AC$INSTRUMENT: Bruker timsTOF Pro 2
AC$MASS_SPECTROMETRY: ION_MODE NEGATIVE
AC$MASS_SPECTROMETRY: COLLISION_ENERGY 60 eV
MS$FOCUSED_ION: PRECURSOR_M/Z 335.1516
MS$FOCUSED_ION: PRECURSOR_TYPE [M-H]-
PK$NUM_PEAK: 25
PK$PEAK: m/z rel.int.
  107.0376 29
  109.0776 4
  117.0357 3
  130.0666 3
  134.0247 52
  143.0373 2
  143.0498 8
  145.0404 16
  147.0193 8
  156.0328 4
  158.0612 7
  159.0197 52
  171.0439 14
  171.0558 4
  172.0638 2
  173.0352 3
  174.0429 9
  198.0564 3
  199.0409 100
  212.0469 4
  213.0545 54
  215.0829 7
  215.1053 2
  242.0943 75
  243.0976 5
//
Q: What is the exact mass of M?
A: 336.1586
Q: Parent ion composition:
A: C19H19N4O2-
Q: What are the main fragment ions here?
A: 242.0943 C13H12N3O2-; 215.0829 C12H11N2O2-; 213.0545 C11H7N3O2-; 212.0469 C11H6N3O2-; 171.0558 C10H7N2O-; 134.0247 C7H4NO2-; 109.0776 C6H9N2-
Q: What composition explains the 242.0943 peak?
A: C13H12N3O2-
Q: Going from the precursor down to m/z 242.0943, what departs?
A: C6H7N
Q: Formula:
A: C19H20N4O2
Q: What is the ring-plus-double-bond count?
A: 12
Q: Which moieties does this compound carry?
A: amide; benzene ring; pyridine; pyrazole
Q: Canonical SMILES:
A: CCCc1cc(C(=O)Nc2cccc(OCc3ccncc3)c2)[nH]n1
